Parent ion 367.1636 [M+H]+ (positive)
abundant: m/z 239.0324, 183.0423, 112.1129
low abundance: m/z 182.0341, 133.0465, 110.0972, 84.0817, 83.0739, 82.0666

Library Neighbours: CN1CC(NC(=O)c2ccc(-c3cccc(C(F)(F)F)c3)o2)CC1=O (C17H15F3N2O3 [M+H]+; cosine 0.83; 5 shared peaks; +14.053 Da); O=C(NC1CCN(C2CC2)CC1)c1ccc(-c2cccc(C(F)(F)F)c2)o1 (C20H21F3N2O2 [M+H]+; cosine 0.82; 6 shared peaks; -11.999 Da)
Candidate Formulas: C22H23FN2S (-0.7 ppm), C19H21F3N2O2 (+2.2 ppm), C11H20F2N8O4 (-3.4 ppm), C10H23N8O5P (+9.3 ppm); 83 CHNOPSFCl formulas within 10 ppm
Formula: C19H21F3N2O2
Fragments: 239.0324 C12H6F3O2+, 183.0423 C10H6F3+, 112.1129 C7H14N+, 83.0739 C5H9N+, 82.0666 C5H8N+
Groups: amide, tertiary amine, benzene ring, piperidine, furan, trifluoromethyl
Smiles: CN1CCC(CNC(=O)c2ccc(-c3cccc(C(F)(F)F)c3)o2)CC1
Name: N-[(1-methylpiperidin-4-yl)methyl]-5-[3-(trifluoromethyl)phenyl]furan-2-carboxamide
Instrument: Bruker timsTOF Pro 2
Collision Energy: 60 eV
Ccs: 191.2
